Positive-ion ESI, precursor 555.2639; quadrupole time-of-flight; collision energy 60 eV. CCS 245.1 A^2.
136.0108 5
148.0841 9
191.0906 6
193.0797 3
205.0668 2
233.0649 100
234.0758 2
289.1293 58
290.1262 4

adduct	[2M+Na]+
formula	C12H18N4O3
fragments	233.0649 C8H10N4NaO3+; 191.0906 C7H12N4NaO+; 148.0841 C6H11N3Na+
rdbe	6
name	1-{[(1-tert-butyl-1H-1,2,4-triazol-3-yl)formamido]methyl}cyclopropane-1-carboxylic acid
smiles	CC(C)(C)n1cnc(C(=O)NCC2(C(=O)O)CC2)n1
